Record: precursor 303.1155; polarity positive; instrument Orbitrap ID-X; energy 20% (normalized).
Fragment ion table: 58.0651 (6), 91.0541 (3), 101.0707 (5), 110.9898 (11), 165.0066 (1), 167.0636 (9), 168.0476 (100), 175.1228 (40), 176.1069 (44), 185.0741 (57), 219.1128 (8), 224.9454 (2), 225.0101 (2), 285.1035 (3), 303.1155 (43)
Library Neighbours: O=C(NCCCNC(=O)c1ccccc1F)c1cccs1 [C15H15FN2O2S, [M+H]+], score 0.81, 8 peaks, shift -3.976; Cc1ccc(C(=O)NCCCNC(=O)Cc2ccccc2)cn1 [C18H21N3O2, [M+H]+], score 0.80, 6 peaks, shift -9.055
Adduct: [M+H]+
Neutral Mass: 302.1089
Formula: C16H18N2O2S
Precursor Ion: C16H19N2O2S+
Smiles: O=C(Cc1ccccc1)NCCCNC(=O)c1cccs1
